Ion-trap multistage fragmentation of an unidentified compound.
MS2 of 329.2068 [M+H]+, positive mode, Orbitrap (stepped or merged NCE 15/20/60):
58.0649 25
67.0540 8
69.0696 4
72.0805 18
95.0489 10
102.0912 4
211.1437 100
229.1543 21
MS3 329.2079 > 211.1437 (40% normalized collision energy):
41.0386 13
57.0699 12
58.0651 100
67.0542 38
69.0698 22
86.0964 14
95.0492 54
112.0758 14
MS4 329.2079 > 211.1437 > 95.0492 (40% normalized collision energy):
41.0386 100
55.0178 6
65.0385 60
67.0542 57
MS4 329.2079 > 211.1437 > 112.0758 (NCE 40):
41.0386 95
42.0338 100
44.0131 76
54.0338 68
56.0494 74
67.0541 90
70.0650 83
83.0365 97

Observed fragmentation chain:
C16H29N2O5+ -(C5H10O3)-> C11H19N2O2+ -(C5H9NO)-> C6H10NO+
{"formula": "C16H28N2O5", "class": "Organic acids and derivatives > Carboxylic acids and derivatives > Amino acids, peptides, and analogues", "smiles": "CCCC(NC(=O)OC(C)(C)C)C(OC(C)=O)C(=O)NC1CC1"}
